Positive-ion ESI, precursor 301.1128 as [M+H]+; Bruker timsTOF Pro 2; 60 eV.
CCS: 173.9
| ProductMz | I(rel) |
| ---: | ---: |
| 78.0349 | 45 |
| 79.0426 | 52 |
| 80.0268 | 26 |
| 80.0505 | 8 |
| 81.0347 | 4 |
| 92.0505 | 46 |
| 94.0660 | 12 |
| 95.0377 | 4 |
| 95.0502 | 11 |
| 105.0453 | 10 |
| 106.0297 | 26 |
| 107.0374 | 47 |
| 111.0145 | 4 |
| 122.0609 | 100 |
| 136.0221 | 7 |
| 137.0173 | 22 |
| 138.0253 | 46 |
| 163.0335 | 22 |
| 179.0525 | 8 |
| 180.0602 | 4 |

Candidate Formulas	C13H21N2O2PS (-2.0 ppm), C15H16N4OS (+3.5 ppm), C7H12F4N8O (-5.0 ppm), C16H17N2O2P (+9.2 ppm); 42 CHNOPSFCl formulas within 10 ppm
Formula	C15H16N4OS
Groups	methoxy, pyridine, thiophene, pyrimidine
Smiles	COc1cncc(CNc2nc(C)nc3scc(C)c23)c1
